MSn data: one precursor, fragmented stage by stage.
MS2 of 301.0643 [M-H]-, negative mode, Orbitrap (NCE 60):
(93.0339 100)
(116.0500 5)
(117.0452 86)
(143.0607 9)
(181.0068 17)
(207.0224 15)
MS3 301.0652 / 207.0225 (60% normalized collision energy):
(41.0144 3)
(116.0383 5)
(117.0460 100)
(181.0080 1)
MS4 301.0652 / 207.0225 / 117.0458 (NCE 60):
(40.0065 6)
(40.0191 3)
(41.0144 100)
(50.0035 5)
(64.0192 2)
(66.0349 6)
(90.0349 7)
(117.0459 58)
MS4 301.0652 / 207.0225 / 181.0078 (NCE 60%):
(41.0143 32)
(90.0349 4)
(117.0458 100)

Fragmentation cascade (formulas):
C15H13N2O3S-, minus C6H6O gives C9H7N2O2S-, minus C2H2O2S gives C7H5N2-
C15H13N2O3S-, minus C6H6O gives C9H7N2O2S-, minus C2H2 gives C7H5N2O2S-
{"formula": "C15H14N2O3S", "smiles": "O=S(=O)(CCOc1ccccc1)c1nc2ccccc2[nH]1"}
